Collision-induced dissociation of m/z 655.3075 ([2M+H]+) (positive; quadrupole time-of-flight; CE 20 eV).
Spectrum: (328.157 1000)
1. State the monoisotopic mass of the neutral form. 327.1495
2. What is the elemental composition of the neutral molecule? C17H18FN5O
